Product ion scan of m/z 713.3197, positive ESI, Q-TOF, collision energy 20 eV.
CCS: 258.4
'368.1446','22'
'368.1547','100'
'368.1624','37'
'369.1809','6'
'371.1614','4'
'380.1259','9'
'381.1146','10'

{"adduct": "[2M+Na]+", "neutral_mass": "345.1664", "formula": "C16H22F3N3O2"}
